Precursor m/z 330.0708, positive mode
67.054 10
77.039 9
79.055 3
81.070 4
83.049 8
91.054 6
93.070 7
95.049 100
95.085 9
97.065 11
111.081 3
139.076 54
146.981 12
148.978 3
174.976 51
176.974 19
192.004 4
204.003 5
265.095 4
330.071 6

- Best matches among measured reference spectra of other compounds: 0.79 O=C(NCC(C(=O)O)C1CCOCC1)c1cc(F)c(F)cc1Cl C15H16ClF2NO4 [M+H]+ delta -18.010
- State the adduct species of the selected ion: [M+H-H2O]+
- Possible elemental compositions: C15H16ClF2NO4 (+1.4 ppm), C18H15ClFNO3 (+4.7 ppm), C10H21NO8S2 (+9.3 ppm); 99 CHNOPSFCl formulas within 10 ppm
- Formula: C15H16ClF2NO4
- Annotated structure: O=C(NCC(C(=O)O)C1CCOCC1)c1ccc(F)c(Cl)c1F
- Instrument: Bruker timsTOF Pro 2
- Collision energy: stepped 20/40/60 eV
- CCS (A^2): 170.6
